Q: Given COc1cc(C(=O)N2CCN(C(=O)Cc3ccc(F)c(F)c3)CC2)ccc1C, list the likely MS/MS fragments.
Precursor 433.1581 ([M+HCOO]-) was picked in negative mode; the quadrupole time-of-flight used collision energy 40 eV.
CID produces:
233.1291(100%); 153.0158(53%); 164.0721(16%); 127.0367(6%); 190.0880(5%); 387.1493(4%); 121.0650(2%); 162.0557(2%)
